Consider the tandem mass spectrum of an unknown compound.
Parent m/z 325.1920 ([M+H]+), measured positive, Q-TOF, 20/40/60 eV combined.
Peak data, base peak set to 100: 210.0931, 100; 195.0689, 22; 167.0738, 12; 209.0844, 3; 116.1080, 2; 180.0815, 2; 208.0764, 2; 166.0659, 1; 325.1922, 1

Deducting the [M+H]+ adduct from the precursor gives 325.1920 - 1.0073 = 324.1847 Da.
The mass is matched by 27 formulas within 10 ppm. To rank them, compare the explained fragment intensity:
C20H24N2O2 +2.9 ppm, 100%
C13H21FN8O +7.7 ppm, 98%
C12H28N4O4S +4.9 ppm, 91%
Parsimony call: C20H24N2O2 (+2.9 ppm, RDBE 10) beats C13H21FN8O, which covers the fragments equally but needs more heteroatom kinds.
Fragment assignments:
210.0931 C14H12NO+, loss of C6H13NO
195.0689 C13H9NO+, loss of C7H16NO
167.0738 C12H9N+, loss of C8H16NO2
Structural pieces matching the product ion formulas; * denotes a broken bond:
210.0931 *C(=O)c1ccccc1Nc1ccc(C)cc1
195.0689 *C(=O)c1ccccc1Nc1ccc(*)cc1
167.0738 *c1ccc(Nc2ccccc2*)cc1
Our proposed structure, COC1CCCN(C(=O)c2ccccc2Nc2ccc(C)cc2)C1, matches the formula C20H24N2O2.
